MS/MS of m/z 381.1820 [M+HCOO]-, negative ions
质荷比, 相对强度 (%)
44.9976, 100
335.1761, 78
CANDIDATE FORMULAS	C21H24N2O2 (+0.1 ppm), C11H22F2N8O2 (+1.2 ppm), C18H28ClF3 (+1.9 ppm), C19H29O3P (-4.9 ppm); 16 CHNOPSFCl formulas within 5 ppm
FORMULA	C21H24N2O2
PRECURSOR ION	C22H25N2O4-
FRAGMENTS	335.1761 C21H23N2O2-
NEUTRAL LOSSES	CH2O2 (formic acid from the adduct) to 335.1761
GROUPS	amide; lactam; benzene ring
SMILES	Cc1cccc(CC(=O)Nc2ccc(C)c(N3CCCCC3=O)c2)c1
INSTRUMENT	Orbitrap ID-X
COLLISION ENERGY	NCE 15%
